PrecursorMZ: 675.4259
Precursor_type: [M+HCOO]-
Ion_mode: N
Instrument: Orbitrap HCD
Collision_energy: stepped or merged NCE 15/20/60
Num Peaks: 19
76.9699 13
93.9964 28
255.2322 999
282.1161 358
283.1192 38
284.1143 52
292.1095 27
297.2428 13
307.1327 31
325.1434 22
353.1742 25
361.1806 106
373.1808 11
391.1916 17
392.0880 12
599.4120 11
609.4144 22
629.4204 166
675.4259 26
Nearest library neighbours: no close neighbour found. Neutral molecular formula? C38H59FO6. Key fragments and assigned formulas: 629.4204 C38H58FO6-; 255.2322 C16H31O2-. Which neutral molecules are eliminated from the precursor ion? CH2O2 (formic acid from the adduct) to 629.4204. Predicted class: Steroids and steroid derivatives / Pregnane steroids. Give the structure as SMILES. CCCCCCCCCCCCCCCC(=O)OCC(=O)C1(O)C(C)CC2C3CCC4=CC(=O)C=CC4(C)C3(F)C(O)CC21C. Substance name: dexamethasone palmitate.
